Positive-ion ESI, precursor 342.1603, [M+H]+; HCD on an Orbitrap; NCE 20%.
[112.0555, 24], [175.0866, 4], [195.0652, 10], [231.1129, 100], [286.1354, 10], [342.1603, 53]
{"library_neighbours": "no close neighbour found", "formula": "C19H20FN3O2", "precursor_ion": "C19H21FN3O2+", "smiles": "CCC(=O)N1CCc2ccc(NC(=O)Nc3ccccc3F)cc2C1"}
